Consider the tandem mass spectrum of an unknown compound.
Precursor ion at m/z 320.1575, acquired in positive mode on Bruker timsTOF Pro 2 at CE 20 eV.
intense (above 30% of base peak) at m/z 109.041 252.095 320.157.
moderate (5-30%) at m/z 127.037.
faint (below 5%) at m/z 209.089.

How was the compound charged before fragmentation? [M+H]+. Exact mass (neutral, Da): 319.1496. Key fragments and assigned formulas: 252.095 C12H12F2N3O+; 127.037 C7H5F2+; 109.041 C5H5N2O+. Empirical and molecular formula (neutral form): C17H19F2N3O. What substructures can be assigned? amide; benzene ring; pyrazole; aryl fluoride. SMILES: Cn1cc(C(=O)N(Cc2cc(F)ccc2F)C2CCCC2)cn1.
